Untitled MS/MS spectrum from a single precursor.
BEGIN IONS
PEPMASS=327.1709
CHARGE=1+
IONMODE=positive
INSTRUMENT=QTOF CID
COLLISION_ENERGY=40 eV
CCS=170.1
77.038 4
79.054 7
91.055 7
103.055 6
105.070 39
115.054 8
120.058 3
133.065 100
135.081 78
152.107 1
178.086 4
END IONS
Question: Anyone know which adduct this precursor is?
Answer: [M+H]+
Question: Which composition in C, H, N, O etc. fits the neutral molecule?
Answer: C19H22N2O3
Question: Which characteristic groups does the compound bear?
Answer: alcohol; methoxy; urea; benzene ring
Question: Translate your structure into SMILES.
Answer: COc1cccc(CCNC(=O)NC2c3ccccc3CC2O)c1
